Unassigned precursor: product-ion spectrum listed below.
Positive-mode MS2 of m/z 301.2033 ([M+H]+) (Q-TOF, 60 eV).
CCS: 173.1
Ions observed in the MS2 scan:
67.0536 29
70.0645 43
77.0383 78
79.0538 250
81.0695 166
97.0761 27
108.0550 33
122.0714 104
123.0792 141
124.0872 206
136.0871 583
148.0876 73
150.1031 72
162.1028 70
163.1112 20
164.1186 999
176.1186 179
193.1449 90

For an [M+H]+ ion, the uncharged species has mass 301.2033 - 1.0073 = 300.1960 Da.
Even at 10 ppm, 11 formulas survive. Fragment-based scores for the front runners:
C15H29N2O2P -2.1 ppm, 100%
C17H24N4O +3.4 ppm, 100%
C10H21FN10 +8.5 ppm, 100%
Equal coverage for C17H24N4O and C10H21FN10 in the MS/MS; the formula we report is C17H24N4O (+3.4 ppm, RDBE 8).
Annotated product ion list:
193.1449 C10H17N4+, loss of C7H8O
176.1186 C10H14N3+, loss of C7H11NO
164.1186 C9H14N3+, loss of C8H11NO
136.0871 C7H10N3+, loss of C10H15NO
124.0872 C6H10N3+, loss of C11H15NO
123.0792 C8H11O+, loss of C9H14N4
122.0714 C6H8N3+, loss of C11H17NO
81.0695 C6H9+, loss of C11H16N4O
79.0538 C6H7+, loss of C11H18N4O
Note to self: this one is O=C(C1CC1C1CC1)N1CCCC(c2nnc3n2CCC3)C1, C17H24N4O.
